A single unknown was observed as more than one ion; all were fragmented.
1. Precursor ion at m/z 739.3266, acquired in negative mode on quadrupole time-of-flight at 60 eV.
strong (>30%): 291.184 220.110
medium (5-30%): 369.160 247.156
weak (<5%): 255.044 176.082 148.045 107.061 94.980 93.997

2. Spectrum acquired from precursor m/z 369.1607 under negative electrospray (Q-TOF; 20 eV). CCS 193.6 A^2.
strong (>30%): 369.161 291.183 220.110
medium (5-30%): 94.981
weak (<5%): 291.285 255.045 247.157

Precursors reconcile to 370.1669 from 739.3266 as [2M-H]-; 370.1680 from 369.1607 as [M-H]-.
Suggest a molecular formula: C16H26N4O4S. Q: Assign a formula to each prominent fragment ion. from the [M-H]- precursor, 291.183 C15H23N4O2-; 220.110 C11H14N3O2-. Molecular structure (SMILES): CC1Cc2c(C(=O)N3CCN(S(C)(=O)=O)CC3(C)C)n[nH]c2C(C)O1.
